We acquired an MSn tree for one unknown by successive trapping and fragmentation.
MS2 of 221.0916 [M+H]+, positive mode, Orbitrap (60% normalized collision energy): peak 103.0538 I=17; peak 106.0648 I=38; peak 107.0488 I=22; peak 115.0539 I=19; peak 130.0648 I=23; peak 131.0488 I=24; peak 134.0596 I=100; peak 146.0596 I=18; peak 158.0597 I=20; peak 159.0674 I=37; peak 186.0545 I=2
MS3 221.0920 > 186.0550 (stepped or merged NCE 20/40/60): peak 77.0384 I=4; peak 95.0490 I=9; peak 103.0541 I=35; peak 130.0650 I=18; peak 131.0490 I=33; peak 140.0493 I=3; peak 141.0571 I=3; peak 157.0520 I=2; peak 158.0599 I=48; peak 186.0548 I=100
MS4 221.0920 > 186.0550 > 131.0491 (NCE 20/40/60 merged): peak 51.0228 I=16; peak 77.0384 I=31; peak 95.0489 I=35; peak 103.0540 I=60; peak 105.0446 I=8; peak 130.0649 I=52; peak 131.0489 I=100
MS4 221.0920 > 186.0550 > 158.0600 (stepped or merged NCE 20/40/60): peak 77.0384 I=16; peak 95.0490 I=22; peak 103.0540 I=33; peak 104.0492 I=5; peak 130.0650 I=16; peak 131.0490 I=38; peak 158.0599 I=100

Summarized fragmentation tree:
C11H13N2O3+ -(H5NO)-> C11H8NO2+ -(C2HNO)-> C9H7O+
C11H13N2O3+ -(H5NO)-> C11H8NO2+ -(CO)-> C10H8NO+
Formula: C11H12N2O3
Class: Organoheterocyclic compounds > Indoles and derivatives > Tryptamines and derivatives
Name: 5-hydroxy-L-tryptophan
Smiles: c12cc(O)ccc1[nH]cc2CC(N)C(=O)O
Reported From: Homo sapiens
